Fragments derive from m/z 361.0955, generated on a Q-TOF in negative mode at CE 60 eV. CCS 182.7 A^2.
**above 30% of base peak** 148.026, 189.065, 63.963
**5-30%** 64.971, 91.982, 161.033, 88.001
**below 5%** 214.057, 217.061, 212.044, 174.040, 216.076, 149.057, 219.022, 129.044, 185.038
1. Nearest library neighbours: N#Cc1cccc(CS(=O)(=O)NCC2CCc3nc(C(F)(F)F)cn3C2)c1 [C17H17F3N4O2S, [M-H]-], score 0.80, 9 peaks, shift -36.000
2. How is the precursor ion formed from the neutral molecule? [M-H]-
3. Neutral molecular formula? C14H17F3N4O2S
4. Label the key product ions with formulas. 189.065 C8H8F3N2-; 64.971 HO2S-; 63.963 O2S-
5. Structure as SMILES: C1CC(CNS(=O)(=O)CC2(C#N)CC2)Cn2cc(C(F)(F)F)nc21
